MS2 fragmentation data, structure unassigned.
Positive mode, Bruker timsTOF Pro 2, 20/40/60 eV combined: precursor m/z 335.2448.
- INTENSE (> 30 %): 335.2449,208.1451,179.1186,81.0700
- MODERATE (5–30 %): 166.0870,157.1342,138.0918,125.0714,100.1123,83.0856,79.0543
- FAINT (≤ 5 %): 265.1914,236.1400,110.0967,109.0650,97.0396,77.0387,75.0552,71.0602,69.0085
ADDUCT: [M+H]+
PRECURSOR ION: C18H31N4O2+
FRAGMENTS: 208.1451 C11H18N3O+; 179.1186 C10H15N2O+; 157.1342 C8H17N2O+; 138.0918 C8H12NO+; 125.0714 C6H9N2O+; 100.1123 C6H14N+; 81.0700 C6H9+; 79.0543 C6H7+
FORMULA: C18H30N4O2
SMILES: CCc1noc(C2CCC(NCC(=O)NC3CCCCC3)CC2)n1
NAME: N-cyclohexyl-2-{[4-(3-ethyl-1,2,4-oxadiazol-5-yl)cyclohexyl]amino}acetamide
